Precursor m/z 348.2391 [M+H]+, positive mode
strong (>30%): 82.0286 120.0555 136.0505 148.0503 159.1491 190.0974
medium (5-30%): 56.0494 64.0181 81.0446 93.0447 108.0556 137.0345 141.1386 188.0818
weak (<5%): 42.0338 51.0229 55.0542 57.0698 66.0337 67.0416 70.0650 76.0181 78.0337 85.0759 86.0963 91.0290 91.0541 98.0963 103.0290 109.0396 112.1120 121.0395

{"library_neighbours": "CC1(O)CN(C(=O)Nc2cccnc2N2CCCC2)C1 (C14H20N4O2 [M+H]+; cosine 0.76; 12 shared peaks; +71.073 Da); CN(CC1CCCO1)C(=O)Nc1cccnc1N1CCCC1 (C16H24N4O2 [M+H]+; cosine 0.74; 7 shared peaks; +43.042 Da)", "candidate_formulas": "C18H37NOS2 (+0.5 ppm), C18H29N5O2 (-0.9 ppm), C13H30ClN9 (+1.6 ppm), C13H29F4N5O (+2.9 ppm), C17H33NO6 (+3.0 ppm); 6 CHNOPSFCl formulas within 5 ppm", "formula": "C18H29N5O2", "smiles": "CC(C)(O)CN1CCN(C(=O)Nc2cccnc2N2CCCC2)CC1", "instrument": "Orbitrap ID-X, MSn scans merged into one pseudo-MS2", "collision_energy": "merged NCE 15/20/30/40/60"}
